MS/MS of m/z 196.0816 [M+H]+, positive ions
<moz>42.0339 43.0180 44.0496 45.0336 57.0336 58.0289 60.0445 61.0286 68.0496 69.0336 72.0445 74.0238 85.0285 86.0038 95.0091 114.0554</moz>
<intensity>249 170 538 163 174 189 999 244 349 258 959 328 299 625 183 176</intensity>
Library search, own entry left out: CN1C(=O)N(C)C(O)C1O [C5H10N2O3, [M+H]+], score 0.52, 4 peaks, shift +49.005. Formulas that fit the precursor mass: C6H13NO6 (+0.2 ppm), C7H17NOS2 (-4.3 ppm). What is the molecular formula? C6H13NO6. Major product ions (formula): 85.0285 C4H5O2+, 74.0238 C2H4NO2+, 72.0445 C3H6NO+, 69.0336 C4H5O+, 61.0286 C2H5O2+, 60.0445 C2H6NO+, 44.0496 C2H6N+, 42.0339 C2H4N+. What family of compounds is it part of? Organic acids and derivatives > Carboxylic acids and derivatives. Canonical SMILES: NC(C(=O)O)C(O)C(O)C(O)CO. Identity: D-Glucosaminic acid. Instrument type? Orbitrap ID-X. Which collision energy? NCE 60%.
